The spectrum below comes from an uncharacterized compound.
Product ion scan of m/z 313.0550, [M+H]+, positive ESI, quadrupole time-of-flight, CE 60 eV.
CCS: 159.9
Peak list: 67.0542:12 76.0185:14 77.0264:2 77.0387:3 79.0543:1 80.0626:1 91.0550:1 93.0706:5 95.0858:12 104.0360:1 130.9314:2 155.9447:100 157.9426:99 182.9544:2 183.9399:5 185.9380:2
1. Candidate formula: C13H17BrN2O2
2. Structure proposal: O=C(NC1CCCC1CCO)c1ncccc1Br
